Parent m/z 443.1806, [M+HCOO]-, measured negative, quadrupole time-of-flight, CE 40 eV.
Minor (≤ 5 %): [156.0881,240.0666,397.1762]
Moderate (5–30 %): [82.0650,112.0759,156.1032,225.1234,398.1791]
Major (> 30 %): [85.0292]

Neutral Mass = 398.1817
Precursor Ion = C21H26F3N2O5-
Fragments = 225.1234 C11H17N2O3-, 156.1032 C8H14NO2-, 112.0759 C6H10NO-, 85.0292 C4H5O2-, 82.0650 C5H8N-
Formula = C20H25F3N2O3
Rdbe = 8
Groups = urea; benzene ring; morpholine; trifluoromethyl
Smiles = CC1CN(C(=O)NC2CC(c3cccc(C(F)(F)F)c3)C2)CC2(CCOC2)O1
